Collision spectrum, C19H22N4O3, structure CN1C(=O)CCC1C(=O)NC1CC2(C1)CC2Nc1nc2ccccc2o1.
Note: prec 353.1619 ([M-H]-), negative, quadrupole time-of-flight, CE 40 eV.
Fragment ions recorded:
108.045,4
118.029,3
132.033,100
133.041,60
140.072,5
141.067,40
159.056,16
166.088,3
167.082,8
199.088,6
207.114,14
211.089,3
240.079,4
